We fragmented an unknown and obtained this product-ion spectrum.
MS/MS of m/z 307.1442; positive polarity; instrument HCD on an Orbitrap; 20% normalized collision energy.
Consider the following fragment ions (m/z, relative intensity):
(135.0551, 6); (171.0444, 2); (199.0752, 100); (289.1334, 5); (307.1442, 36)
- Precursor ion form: [M+H]+
- Give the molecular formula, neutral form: C19H18N2O2
- Proper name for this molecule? 2-ethoxy-N-(4-methyl-2-pyridinyl)-1-naphthamide
- Structure, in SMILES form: c1ccc2ccc(OCC)c(C(=O)Nc3cc(C)ccn3)c2c1
